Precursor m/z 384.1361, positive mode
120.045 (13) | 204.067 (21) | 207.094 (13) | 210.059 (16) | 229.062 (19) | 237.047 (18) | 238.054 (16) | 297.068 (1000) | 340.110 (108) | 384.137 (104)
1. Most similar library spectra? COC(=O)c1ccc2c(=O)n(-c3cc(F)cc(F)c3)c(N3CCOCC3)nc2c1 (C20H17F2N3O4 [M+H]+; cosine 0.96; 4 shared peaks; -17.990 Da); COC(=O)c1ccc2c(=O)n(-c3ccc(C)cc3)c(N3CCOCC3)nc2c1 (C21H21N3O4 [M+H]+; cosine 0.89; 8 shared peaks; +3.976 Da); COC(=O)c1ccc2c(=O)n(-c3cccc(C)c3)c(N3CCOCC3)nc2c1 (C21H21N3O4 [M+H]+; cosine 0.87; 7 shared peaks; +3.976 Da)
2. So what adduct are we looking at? [M+H]+
3. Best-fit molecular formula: C20H18FN3O4
4. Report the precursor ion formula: C20H19FN3O4+
5. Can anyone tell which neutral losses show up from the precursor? C4H9NO (morpholine) to 297.068
6. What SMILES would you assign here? COC(=O)c1ccc2c(=O)n(-c3cccc(F)c3)c(N3CCOCC3)nc2c1
7. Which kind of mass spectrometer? Bruker timsTOF Pro 2
8. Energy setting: 40 eV
9. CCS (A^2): 190.5
